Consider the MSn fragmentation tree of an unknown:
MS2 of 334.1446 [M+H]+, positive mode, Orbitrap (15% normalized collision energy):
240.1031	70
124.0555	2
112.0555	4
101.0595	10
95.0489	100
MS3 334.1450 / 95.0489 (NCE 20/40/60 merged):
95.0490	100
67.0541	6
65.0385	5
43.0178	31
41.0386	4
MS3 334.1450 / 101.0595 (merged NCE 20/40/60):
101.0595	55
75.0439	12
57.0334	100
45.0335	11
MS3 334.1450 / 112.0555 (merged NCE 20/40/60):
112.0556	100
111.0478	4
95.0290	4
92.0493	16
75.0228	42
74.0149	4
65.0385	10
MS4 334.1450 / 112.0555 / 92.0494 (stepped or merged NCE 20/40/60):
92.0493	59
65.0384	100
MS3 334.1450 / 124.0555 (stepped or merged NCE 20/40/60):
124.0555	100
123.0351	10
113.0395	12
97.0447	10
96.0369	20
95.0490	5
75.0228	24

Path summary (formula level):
C18H21FNO4+, minus C12H14FNO3 gives C6H7O+
C18H21FNO4+, minus C13H12FNO2 gives C5H9O2+
C18H21FNO4+, minus C12H14O4 gives C6H7FN+, minus FH gives C6H6N+
C18H21FNO4+, minus C11H14O4 gives C7H7FN+
Formula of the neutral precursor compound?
C18H20FNO4
Elucidated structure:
Cc1ccc(CN(C(=O)C2OCCOC2C)c2ccc(F)cc2)o1
